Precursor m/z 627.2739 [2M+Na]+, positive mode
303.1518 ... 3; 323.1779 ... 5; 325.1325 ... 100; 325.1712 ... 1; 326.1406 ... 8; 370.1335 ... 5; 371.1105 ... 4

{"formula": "C17H19FN2O2", "precursor_ion": "C34H38F2N4NaO4+", "instrument": "Bruker timsTOF Pro 2", "collision_energy": "stepped 20/40/60 eV", "ccs": "245.3"}
